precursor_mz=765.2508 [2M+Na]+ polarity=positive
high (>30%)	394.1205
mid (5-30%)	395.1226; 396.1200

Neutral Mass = 371.1304
Formula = C19H21N3O3S
Precursor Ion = C38H42N6NaO6S2+
Rdbe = 11
Instrument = Bruker timsTOF Pro 2
Collision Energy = 40 eV
Ccs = 271.0
